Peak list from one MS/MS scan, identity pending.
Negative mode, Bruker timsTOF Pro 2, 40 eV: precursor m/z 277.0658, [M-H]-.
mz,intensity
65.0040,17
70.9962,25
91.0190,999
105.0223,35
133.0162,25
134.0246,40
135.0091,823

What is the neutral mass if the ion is [M-H]-? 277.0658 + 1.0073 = 278.0731 Da.
Candidates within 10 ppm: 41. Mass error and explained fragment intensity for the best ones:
C13H14N2O3S +2.0 ppm, 100%
C10H15FN2O4S -2.1 ppm, 100%
C8H9F3N6O2 -3.0 ppm, 100%
C10H12F2N2O5 +5.9 ppm, 100%
Fragment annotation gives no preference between C13H14N2O3S and C8H9F3N6O2; C13H14N2O3S is the formula (+2.0 ppm, RDBE 8).
So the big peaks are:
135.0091 C7H3O3-, loss of C6H10N2S
134.0246 C7H4NO2-, loss of C6H9NOS
105.0223 C6H3NO-, loss of C7H10NO2S
91.0190 C6H3O-, loss of C7H10N2O2S
Hence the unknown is Cc1nc(C)c(CNC(=O)c2c(O)cccc2O)s1, corresponding to C13H14N2O3S.
